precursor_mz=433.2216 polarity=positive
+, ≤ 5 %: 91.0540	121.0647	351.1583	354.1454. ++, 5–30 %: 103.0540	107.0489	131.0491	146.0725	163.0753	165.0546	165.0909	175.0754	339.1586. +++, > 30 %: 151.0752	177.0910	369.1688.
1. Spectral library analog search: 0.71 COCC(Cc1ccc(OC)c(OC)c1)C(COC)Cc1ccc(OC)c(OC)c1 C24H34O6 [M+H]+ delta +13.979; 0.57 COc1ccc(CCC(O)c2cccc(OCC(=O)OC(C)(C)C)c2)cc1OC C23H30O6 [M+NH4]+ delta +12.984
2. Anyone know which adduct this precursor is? [M+H]+
3. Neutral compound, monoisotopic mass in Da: 432.2148
4. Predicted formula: C24H32O7
5. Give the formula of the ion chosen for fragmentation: C24H33O7+
6. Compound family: Lignans, neolignans and related compounds / Dibenzylbutane lignans
7. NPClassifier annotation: Shikimates and Phenylpropanoids > Lignans > Dibenzylbutane lignans
8. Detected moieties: methoxy; benzene ring
9. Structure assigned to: Niranthin
10. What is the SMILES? COCC(Cc1ccc(OC)c(OC)c1)C(COC)Cc1cc(OC)c2c(c1)OCO2
11. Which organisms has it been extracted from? Phyllanthus niruri, Phyllanthus urinaria and 2 more
12. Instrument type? Orbitrap ID-X
13. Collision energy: merged NCE 15/20/60
